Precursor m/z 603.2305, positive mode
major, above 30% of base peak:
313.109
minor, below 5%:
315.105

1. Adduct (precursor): [2M+Na]+
2. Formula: C14H18N4OS
3. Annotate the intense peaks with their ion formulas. 313.109 C14H18N4NaOS+
4. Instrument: Bruker timsTOF Pro 2
5. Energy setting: 20/40/60 eV combined
6. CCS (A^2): 259.6
